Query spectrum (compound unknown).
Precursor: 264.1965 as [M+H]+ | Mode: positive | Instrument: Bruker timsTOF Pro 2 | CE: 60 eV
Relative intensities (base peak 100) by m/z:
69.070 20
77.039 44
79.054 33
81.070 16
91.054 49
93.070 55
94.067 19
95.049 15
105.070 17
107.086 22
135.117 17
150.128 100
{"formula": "C16H25NO2", "smiles": "O=C(N1CC2CC3CC(C2)CC1C3)C1(O)CCCC1"}
